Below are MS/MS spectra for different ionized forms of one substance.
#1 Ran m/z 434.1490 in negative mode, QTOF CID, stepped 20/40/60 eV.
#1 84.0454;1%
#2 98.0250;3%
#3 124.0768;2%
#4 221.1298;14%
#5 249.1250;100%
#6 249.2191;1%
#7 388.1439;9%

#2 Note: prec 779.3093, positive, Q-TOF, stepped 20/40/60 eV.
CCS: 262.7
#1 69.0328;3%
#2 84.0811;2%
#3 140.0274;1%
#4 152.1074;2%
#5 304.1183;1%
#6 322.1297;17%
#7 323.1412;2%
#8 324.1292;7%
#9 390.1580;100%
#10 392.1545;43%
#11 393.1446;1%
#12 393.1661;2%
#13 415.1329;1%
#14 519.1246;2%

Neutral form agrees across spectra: 389.1508 from 434.1490 as [M+HCOO]-; 389.1510 from 779.3093 as [2M+H]+.
formula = C20H24ClN3O3
fragments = from the [M+HCOO]- precursor, 388.1439 C20H23ClN3O3-; 249.1250 C13H17N2O3-; 221.1298 C12H17N2O2-
smiles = O=C(NC1CCN(C(=O)C2CC2)CC1)C1CC(=O)N(c2cccc(Cl)c2)C1
name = 1-(3-chlorophenyl)-N-(1-cyclopropanecarbonylpiperidin-4-yl)-5-oxopyrrolidine-3-carboxamide
